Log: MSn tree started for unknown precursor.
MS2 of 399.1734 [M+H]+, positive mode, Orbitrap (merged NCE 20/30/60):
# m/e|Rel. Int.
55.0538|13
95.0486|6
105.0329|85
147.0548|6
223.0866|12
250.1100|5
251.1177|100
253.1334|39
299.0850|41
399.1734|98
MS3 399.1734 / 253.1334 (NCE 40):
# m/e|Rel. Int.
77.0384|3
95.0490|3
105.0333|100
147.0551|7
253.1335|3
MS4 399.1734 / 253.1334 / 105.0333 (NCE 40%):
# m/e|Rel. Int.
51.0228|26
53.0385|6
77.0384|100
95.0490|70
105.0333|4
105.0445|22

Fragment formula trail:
C22H27N2O3S+, minus C6H10O2S gives C16H17N2O+, minus C9H12N2 gives C7H5O+
Q: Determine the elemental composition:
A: C22H26N2O3S
Q: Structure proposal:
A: c1cccc(C(=O)N2CCCc3ccc(NS(=O)(=O)C4CCCCC4)cc32)c1
